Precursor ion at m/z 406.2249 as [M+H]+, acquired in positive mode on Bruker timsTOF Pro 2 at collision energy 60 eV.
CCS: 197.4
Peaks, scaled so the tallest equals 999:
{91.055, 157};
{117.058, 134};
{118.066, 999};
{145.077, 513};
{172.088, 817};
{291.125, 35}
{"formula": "C23H27N5O2", "smiles": "Cc1cc(CNc2ccc(C(=O)N3CC(C)OC(C)C3)cc2)ccc1-n1cncn1"}
